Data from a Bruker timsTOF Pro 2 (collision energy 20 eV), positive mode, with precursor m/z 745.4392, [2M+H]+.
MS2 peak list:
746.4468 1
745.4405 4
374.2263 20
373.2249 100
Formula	C20H28N4O3
